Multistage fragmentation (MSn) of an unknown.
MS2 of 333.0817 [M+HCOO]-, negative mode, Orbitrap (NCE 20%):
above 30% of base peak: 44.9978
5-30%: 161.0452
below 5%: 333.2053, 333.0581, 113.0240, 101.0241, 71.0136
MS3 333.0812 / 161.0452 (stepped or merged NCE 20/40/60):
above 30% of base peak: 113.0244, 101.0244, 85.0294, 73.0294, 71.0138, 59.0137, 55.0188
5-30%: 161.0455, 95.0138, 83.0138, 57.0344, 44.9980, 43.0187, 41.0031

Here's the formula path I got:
C13H17O10-, minus C7H8O5 gives C6H9O5-
What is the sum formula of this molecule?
C12H16O8
Is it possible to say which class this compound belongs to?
Organic oxygen compounds > Organooxygen compounds > Carbohydrates and carbohydrate conjugates
Compound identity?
Dianthoside
Enter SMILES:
Cc1occc(=O)c1OC1OC(CO)C(O)C(O)C1O
